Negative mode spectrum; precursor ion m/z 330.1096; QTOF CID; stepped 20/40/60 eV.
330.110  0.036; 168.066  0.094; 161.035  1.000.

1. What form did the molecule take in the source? [M-H]-
2. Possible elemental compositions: C16H17N3O5 (+0.2 ppm), C19H16F3NO (-4.6 ppm), C11H18ClF4N5 (-5.5 ppm), C12H18F5N3S (+8.2 ppm), C12H23ClFNO6 (-8.8 ppm); 57 CHNOPSFCl formulas within 10 ppm
3. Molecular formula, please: C16H17N3O5
4. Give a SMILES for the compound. O=C(O)C1CCN(C(=O)CCn2c(=O)[nH]c(=O)c3ccccc32)C1
